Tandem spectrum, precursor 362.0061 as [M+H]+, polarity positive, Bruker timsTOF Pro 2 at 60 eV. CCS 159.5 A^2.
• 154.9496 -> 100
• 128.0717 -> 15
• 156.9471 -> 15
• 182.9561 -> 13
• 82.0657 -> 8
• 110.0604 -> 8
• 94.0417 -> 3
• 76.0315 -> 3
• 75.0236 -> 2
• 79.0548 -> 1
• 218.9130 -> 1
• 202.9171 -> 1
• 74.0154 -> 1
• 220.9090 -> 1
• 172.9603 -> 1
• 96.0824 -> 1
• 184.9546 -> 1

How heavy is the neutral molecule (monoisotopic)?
360.9983
Which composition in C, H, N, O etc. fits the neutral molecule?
C13H16BrNO4S
Structural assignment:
CC1CCC(C(=O)O)CN1S(=O)(=O)c1ccccc1Br
Identify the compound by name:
1-(2-bromobenzenesulfonyl)-6-methylpiperidine-3-carboxylic acid
